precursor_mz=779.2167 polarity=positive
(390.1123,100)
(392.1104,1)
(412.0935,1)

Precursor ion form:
[2M+H]+
Empirical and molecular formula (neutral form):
C18H19N3O5S
RDBE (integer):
11
Instrument:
Bruker timsTOF Pro 2
Energy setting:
20 eV
Collision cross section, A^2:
262.2
